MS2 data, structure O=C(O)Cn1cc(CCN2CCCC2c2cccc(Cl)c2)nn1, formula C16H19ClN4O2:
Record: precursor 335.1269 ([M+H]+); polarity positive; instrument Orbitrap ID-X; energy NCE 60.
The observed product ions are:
55.0541 [5] = C4H7+,
56.0492 [7] = C3H6N+,
68.0492 [27] = C4H6N+,
69.0571 [25] = C4H7N+,
70.0649 [5] = C4H8N+,
80.0492 [24] = C5H6N+,
82.0649 [8] = C5H8N+,
95.0602 [3] = C5H7N2+,
97.0758 [7],
109.0759 [3],
115.0541 [8] = C9H7+,
116.0619 [3] = C9H8+,
125.0152 [56] = C7H6Cl+,
128.0620 [10] = C10H8+,
129.0698 [55] = C10H9+,
130.0777 [100] = C10H10+,
142.0775 [9] = C11H10+,
165.0468 [67] = C10H10Cl+,
177.0468 [4] = C11H10Cl+,
194.0735 [14] = C11H13ClN+
